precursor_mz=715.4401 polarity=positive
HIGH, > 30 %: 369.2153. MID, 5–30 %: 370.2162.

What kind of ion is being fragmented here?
[2M+Na]+
Composition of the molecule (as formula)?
C20H30N2O3
Top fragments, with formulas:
369.2153 C20H30N2NaO3+
Instrument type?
Bruker timsTOF Pro 2
Collision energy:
60 eV
CCS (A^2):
275.4
